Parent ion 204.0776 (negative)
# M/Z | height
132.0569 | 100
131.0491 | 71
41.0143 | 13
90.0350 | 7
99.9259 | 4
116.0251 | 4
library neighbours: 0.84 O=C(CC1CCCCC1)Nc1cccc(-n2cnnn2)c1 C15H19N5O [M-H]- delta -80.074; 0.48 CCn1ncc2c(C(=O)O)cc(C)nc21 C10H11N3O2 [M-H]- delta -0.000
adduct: [M-H]-
formula: C10H11N3O2
precursor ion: C10H10N3O2-
fragments: 132.0569 C7H6N3-; 116.0251 C6H2N3-
smiles: c1nn(CC)c2nc(C)c(C(=O)O)cc12
instrument: Orbitrap ID-X
collision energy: NCE 60
